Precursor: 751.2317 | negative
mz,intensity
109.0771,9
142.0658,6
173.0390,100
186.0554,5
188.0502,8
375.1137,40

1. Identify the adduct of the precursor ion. [2M-H]-
2. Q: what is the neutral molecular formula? C17H20N4O4S
3. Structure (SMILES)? Cc1nn(C)c(C)c1S(=O)(=O)NC(Cc1c[nH]c2ccccc12)C(=O)O
4. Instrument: Bruker timsTOF Pro 2
5. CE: 60 eV
6. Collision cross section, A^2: 250.7
